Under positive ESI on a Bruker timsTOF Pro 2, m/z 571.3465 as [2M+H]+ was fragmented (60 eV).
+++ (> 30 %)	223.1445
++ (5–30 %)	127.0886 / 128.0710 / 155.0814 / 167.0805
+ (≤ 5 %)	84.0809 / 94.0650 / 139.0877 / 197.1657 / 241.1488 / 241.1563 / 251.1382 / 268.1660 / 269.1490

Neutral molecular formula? C13H23N3O4. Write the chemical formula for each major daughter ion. 223.1445 C12H19N2O2+; 167.0805 C8H11N2O2+; 155.0814 C7H11N2O2+; 128.0710 C6H10NO2+; 127.0886 C6H11N2O+. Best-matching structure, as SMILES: CCC(C)C(NC(=O)C1CCCN(C(N)=O)C1)C(=O)O.
